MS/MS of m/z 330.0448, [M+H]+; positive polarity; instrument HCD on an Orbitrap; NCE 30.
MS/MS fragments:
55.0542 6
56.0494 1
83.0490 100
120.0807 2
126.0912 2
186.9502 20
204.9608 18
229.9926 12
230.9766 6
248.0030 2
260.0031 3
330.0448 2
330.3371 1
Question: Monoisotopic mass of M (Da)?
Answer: 329.0375
Question: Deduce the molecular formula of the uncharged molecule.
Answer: C12H16BrN3O3
Question: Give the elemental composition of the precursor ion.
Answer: C12H17BrN3O3+
Question: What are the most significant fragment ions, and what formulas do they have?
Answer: 260.0031 C8H11BrN3O2+, 230.9766 C7H8BrN2O2+, 229.9926 C7H9BrN3O+, 186.9502 C5H4BrN2O+, 83.0490 C5H7O+, 55.0542 C4H7+
Question: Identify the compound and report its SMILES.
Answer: n1c(C(=O)N2CCOC3(CCOC3)C2)c(Br)cn1C
